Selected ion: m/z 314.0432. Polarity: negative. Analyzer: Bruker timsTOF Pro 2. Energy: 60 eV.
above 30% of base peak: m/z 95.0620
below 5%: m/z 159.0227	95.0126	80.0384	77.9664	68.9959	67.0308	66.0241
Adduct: [M-H]-
Neutral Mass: 315.0501
Candidate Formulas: C17H8F3NO2 (-0.8 ppm), C9H12F3N3O4S (+1.3 ppm), C20H10FNS (-4.2 ppm), C9H15ClF5NOS (+6.9 ppm); 72 CHNOPSFCl formulas within 10 ppm
Formula: C9H12F3N3O4S
Fragments: 95.0620 C5H7N2-; 80.0384 C4H4N2-; 68.9959 CF3-
Smiles: CCn1cc(S(=O)(=O)NC(CC(F)(F)F)C(=O)O)cn1
Name: 2-(1-ethyl-1H-pyrazole-4-sulfonamido)-4,4,4-trifluorobutanoic acid
